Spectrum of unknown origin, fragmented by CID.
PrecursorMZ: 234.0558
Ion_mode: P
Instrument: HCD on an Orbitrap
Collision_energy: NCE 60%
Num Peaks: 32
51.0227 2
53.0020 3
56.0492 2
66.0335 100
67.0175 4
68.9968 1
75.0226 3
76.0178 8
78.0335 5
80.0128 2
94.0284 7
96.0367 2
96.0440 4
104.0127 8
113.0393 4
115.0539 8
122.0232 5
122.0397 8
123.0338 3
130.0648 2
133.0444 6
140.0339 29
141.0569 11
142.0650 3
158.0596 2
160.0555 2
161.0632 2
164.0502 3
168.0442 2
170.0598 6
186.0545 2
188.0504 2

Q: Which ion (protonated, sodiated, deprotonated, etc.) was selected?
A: [M+H]+
Q: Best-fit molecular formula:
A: C12H8FNO3
Q: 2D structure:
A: c1(Oc2cc(C(=O)O)ccn2)ccccc1F
